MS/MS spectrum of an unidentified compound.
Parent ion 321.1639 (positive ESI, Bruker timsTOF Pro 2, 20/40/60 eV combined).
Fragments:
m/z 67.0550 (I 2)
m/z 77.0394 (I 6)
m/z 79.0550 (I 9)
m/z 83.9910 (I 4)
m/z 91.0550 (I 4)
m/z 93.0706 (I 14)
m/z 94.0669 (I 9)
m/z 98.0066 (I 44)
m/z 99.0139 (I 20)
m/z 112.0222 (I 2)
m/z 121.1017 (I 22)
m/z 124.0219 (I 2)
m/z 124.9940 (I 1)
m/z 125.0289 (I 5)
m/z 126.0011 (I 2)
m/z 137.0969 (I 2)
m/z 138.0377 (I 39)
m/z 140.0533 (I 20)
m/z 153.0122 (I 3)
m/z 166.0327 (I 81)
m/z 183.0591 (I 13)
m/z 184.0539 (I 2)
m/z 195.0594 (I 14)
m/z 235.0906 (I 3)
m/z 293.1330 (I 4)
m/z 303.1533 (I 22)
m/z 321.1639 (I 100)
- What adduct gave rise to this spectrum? [M+H]+
- Determine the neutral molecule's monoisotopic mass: 320.1558
- Formula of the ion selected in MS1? C17H25N2O2S+
- Which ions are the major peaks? 166.0327 C8H8NOS+, 138.0377 C7H8NS+, 98.0066 C4H4NS+
- Which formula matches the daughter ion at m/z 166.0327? C8H8NOS+
- What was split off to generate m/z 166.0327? C9H17NO
- State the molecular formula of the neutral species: C17H24N2O2S
- Determine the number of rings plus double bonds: 7
- Functional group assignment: amide, thiazole
- Tentative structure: O=C(NCCC1CCC2(CCC2)O1)c1cnc(CC2CC2)s1
